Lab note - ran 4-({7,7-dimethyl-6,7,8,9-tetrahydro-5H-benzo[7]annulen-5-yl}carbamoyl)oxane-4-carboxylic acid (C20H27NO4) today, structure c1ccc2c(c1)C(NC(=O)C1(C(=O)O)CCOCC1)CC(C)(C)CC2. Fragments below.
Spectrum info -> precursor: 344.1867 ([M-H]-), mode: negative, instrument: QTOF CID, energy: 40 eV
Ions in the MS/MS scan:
high (over 30%): 128.0721 [C6H10NO2-]. mid (5 to 30%): 98.0617 [C5H8NO-] 270.1869 [C18H24NO-] 300.1988 [C19H26NO2-]. low (up to 5%): 110.0612 [C6H8NO-] 186.1295 [C13H16N-] 282.1879 [C19H24NO-].
